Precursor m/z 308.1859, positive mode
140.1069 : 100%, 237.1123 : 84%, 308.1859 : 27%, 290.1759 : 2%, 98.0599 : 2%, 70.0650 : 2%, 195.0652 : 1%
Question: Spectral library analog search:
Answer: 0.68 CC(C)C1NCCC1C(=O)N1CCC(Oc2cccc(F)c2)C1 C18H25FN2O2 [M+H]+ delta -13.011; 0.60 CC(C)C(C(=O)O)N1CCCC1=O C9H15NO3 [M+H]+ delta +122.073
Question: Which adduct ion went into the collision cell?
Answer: [M+H]+
Question: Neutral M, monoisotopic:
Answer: 307.1784
Question: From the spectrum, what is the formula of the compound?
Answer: C17H25NO4
Question: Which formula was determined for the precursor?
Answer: C17H26NO4+
Question: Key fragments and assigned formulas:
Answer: 237.1123 C13H17O4+, 140.1069 C8H14NO+
Question: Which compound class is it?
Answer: Organooxygen compounds / Carbonyl compounds
Question: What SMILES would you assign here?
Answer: C(=O)(CCCN1CCCC1)c1c(OC)cc(OC)cc1OC
Question: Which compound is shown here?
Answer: Buflomedil
Question: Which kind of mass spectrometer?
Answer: Orbitrap ID-X
Question: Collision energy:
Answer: NCE 20%
